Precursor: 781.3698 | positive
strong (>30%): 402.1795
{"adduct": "[2M+Na]+", "neutral_mass": "379.1896", "formula": "C22H25N3O3", "precursor_ion": "C44H50N6NaO6+", "fragments": "402.1795 C22H25N3NaO3+", "instrument": "Bruker timsTOF Pro 2", "collision_energy": "20 eV", "ccs": "270.7"}
